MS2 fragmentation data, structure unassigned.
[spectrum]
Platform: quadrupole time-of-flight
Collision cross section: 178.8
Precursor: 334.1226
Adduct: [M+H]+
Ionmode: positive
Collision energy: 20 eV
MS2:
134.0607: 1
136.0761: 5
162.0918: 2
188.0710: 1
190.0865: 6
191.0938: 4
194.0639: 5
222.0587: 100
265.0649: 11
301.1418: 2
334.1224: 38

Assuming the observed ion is [M+H]+, M is 334.1226 - 1.0073 = 333.1153 Da.
The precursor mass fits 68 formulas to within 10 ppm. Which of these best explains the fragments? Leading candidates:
C9H19N9OS2 -0.2 ppm, 100%
C14H13F2N7O +1.1 ppm, 99%
C16H19N3O3S +1.8 ppm, 100%
C11H20ClN7OS +4.4 ppm, 100%
C10H20N7O2PS +4.9 ppm, 100%
Coverage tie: C16H19N3O3S and C9H19N9OS2. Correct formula C16H19N3O3S, mass error +1.8 ppm, RDBE 9.
With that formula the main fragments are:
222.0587 C11H12NO2S+, loss of C5H8N2O
194.0639 C10H12NOS+, loss of C6H8N2O2
191.0938 C11H13NO2+, loss of C5H7N2OS
190.0865 C11H12NO2+, loss of C5H8N2OS
136.0761 C8H10NO+, loss of C8H10N2O2S
Candidate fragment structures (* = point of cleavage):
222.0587 *SC1CCN(c2ccccc2OC)C1=O
191.0938 *C1CCN(c2ccccc2OC)C1=O
190.0865 *C1CCN(c2ccccc2OC)C1=O
136.0761 *CN(*)c1ccccc1OC
The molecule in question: 1-(2-methoxyphenyl)-3-[(5-propyl-1,3,4-oxadiazol-2-yl)sulfanyl]pyrrolidin-2-one (C16H19N3O3S), SMILES CCCc1nnc(SC2CCN(c3ccccc3OC)C2=O)o1.
Stereochemistry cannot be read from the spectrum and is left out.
